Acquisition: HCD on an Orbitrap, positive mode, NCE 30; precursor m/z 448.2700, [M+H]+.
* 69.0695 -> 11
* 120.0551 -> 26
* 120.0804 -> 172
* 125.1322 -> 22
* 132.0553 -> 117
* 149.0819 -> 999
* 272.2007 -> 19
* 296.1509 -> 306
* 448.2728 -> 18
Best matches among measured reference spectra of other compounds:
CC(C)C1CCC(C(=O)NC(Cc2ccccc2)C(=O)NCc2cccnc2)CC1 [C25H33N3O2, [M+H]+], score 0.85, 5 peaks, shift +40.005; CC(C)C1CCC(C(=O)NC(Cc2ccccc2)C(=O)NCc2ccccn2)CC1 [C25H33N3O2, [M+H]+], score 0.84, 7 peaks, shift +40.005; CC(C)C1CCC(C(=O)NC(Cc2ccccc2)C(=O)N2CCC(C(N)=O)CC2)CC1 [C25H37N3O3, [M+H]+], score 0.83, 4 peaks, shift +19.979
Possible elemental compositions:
C18H37N7O4S (-0.1 ppm), C18H34F5N5O2 (-1.2 ppm), C25H37NO6 (+1.4 ppm), C26H33N5O2 (-1.6 ppm), C15H35F2N7O6 (+2.3 ppm); 38 CHNOPSFCl formulas within 5 ppm
Formula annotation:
C26H33N5O2
Major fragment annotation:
296.1509 C16H18N5O+; 149.0819 C7H9N4+; 132.0553 C7H6N3+; 120.0804 C8H10N+
Proposed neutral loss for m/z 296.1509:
C10H16O
In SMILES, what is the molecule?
CC(C)C1CCC(C(=O)NC(Cc2ccccc2)C(=O)NCc2nnc3ccccn23)CC1
